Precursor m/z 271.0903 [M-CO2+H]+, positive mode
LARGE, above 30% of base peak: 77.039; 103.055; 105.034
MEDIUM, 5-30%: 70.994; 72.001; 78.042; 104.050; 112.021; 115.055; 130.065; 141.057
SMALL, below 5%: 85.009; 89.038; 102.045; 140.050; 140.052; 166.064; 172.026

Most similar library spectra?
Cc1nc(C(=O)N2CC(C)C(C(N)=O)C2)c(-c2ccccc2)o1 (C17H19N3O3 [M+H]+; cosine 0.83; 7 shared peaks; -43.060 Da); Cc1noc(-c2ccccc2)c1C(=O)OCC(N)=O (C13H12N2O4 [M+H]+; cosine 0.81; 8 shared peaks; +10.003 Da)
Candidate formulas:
C16H14N2O3S (+1.1 ppm), C11H17F3N2OS2 (-1.9 ppm), C13H12F6O2 (-4.1 ppm), C10H16F2N2O5S (-6.2 ppm), C16H17ClF2S (+6.7 ppm); 67 CHNOPSFCl formulas within 10 ppm
Candidate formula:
C16H14N2O3S
Major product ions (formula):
130.065 C9H8N+; 112.021 C5H6NS+; 77.039 C6H5+
Which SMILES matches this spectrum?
C(=O)(OCc1nc(C)cs1)c1nc(C)oc1-c1ccccc1
Instrument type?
Bruker timsTOF Pro 2
Energy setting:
60 eV
CCS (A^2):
162.0
